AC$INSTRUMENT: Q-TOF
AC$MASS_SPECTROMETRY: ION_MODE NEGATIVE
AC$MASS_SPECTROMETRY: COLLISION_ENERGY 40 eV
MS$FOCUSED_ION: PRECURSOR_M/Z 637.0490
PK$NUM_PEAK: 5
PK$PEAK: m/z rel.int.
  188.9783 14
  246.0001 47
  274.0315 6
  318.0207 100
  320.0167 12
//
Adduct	[2M-H]-
Neutral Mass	319.0281
Formula	C12H14ClNO5S
Precursor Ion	C24H27Cl2N2O10S2-
Fragments	318.0207 C12H13ClNO5S-, 274.0315 C11H13ClNO3S-, 246.0001 C9H9ClNO3S-, 188.9783 C7H6ClO2S-
Smiles	Cc1c(Cl)cc(C(=O)O)cc1S(=O)(=O)N1CCC1CO
